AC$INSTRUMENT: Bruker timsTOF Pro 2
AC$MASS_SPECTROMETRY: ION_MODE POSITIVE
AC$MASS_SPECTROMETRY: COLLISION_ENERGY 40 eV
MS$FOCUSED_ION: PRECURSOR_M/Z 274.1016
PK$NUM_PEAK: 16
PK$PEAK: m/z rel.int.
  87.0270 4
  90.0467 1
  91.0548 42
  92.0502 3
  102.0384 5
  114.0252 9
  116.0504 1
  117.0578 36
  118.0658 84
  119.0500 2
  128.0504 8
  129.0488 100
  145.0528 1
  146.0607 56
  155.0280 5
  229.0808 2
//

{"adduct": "[M+H]+", "formula": "C14H15N3OS", "smiles": "CCc1csc(NC(=O)C2CC2c2cccnc2)n1"}
